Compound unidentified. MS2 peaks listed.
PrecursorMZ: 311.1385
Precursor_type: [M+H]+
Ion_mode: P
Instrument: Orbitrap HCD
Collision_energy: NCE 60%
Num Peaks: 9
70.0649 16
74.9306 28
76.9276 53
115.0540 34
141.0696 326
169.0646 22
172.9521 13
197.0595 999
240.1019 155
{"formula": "C18H18N2O3", "smiles": "CC1C(=O)NCCN1C(=O)c1ccc(Oc2ccccc2)cc1"}
